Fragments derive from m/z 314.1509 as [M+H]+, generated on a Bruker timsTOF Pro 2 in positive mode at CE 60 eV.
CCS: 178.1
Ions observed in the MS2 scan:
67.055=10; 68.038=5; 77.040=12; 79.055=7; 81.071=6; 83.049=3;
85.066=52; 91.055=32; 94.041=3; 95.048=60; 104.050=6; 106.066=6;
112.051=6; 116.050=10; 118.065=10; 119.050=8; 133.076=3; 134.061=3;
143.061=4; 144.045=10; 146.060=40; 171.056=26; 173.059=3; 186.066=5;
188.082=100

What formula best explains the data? C17H19N3O3. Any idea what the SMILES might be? O=C(CC1CCCCO1)Nc1ncc(Oc2ccccc2)cn1.
